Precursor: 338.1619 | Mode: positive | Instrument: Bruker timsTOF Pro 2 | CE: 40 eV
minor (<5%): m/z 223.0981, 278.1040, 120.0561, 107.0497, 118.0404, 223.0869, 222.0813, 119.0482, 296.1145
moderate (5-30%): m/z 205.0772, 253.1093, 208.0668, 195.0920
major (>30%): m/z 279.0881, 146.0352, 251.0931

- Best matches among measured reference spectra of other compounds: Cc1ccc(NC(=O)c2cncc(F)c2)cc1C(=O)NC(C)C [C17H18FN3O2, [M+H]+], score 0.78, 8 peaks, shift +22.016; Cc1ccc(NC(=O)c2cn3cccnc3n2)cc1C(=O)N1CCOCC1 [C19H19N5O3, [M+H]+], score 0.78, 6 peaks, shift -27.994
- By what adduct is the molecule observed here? [M+H]+
- Candidate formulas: C18H19N5O2 (+2.2 ppm), C14H24FNO7 (+2.8 ppm), C10H24ClN9S (-5.2 ppm), C16H18F3N5 (+9.5 ppm); 37 CHNOPSFCl formulas within 10 ppm
- Which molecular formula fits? C18H19N5O2
- Looking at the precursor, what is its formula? C18H20N5O2+
- Fragment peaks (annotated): 279.0881 C15H11N4O2+, 253.1093 C14H13N4O+, 251.0931 C14H11N4O+, 223.0981 C13H11N4+, 146.0352 C7H4N3O+
- Which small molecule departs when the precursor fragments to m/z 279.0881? C3H9N
- SMILES: Cc1ccc(NC(=O)c2ccc3nncn3c2)cc1C(=O)NC(C)C
